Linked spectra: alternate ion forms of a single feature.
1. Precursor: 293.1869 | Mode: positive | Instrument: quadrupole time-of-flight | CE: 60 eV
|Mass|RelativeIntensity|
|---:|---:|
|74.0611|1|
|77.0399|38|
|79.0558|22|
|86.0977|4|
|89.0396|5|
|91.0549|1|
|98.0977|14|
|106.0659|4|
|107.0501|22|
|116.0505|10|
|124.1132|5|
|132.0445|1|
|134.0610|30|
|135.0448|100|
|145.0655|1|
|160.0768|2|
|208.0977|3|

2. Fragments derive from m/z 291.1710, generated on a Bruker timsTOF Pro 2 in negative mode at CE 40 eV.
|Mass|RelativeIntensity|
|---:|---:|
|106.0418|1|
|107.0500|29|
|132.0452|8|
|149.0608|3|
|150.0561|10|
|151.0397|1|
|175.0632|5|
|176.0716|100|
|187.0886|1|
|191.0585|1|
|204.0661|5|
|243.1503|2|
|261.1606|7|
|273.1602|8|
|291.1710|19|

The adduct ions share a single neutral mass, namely 292.1796 from 293.1869 as [M+H]+; 292.1783 from 291.1710 as [M-H]-.
Empirical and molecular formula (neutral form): C16H24N2O3. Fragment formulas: from the [M-H]- precursor, 273.1602 C16H21N2O2-, 176.0716 C10H10NO2-, 150.0561 C8H8NO2-, 132.0452 C8H6NO-, 107.0500 C7H7O-. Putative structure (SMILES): C1CCCCN1CC(CO)NC(=O)c1cccc(C)c1O.
